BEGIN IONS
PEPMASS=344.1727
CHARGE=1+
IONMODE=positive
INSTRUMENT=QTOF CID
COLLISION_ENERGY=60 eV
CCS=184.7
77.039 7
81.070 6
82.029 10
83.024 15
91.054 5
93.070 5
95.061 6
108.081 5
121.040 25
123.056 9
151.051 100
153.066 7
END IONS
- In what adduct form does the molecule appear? [M+H]+
- what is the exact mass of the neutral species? 343.1644
- Assign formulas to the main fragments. 151.051 C7H7N2O2+; 121.040 C6H5N2O+; 83.024 C3H3N2O+
- Formula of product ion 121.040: C6H5N2O+
- Proposed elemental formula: C17H21N5O3
- Unsaturation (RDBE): 10
- Notes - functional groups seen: amide, methoxy, pyrrolidine, pyrimidine
- Structure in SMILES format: COc1nc(C)ncc1C(=O)N1CC2CCCC2(c2nc(C)no2)C1
